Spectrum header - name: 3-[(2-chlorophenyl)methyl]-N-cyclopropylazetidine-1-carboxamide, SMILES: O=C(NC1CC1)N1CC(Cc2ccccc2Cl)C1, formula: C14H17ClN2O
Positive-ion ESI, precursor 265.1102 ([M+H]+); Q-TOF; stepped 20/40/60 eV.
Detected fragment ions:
S 30-100%	125.016 [C7H6Cl+]
M 5-30%	89.039 [C7H5+] 99.000 115.055 [C9H7+] 128.062 [C10H8+] 129.070 [C10H9+] 130.078 [C10H10+] 165.047 [C10H10Cl+]
W 0-5%	90.046 [C7H6+] 265.111 [C14H18ClN2O+]
Collision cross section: 160.9
